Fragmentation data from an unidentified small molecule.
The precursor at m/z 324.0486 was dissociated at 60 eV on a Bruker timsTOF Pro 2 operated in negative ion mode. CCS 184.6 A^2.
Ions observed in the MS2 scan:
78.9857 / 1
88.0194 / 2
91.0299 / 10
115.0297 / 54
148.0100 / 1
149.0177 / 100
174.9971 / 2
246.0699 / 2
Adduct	[M-H]-
Formula	C13H15N3O3S2
Groups	amide, sulfonamide, benzene ring, pyrrolidine, thiazole
Smiles	CS(=O)(=O)N1CCCC1C(=O)Nc1ccc2ncsc2c1
